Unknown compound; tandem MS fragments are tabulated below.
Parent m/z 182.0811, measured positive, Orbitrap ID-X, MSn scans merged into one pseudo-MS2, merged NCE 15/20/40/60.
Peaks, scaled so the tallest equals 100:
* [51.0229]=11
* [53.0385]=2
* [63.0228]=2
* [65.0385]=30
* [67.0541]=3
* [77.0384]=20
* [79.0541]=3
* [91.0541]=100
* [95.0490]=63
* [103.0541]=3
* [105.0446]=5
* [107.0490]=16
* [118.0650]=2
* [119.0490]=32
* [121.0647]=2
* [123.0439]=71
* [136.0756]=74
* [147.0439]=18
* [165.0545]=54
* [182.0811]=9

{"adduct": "[M+H]+", "formula": "C9H11NO3", "class": "Organic acids and derivatives > Carboxylic acids and derivatives > Amino acids, peptides, and analogues", "smiles": "NC(Cc1ccc(O)cc1)C(=O)O", "name": "L-tyrosine", "reported_from": "Caenorhabditis elegans, Vicia faba, Triticum aestivum, Solanum lycopersicum and others"}
